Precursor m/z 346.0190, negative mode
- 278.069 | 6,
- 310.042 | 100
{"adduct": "[M+Cl]-", "formula": "C13H14ClN3O2S", "neutral_losses": "ClH (hydrogen chloride) to 310.042", "name": "5-chloro-N-{1-[(oxolan-2-yl)methyl]-1H-pyrazol-4-yl}thiophene-2-carboxamide", "smiles": "O=C(Nc1cnn(CC2CCCO2)c1)c1ccc(Cl)s1", "instrument": "Orbitrap ID-X", "collision_energy": "NCE 15"}
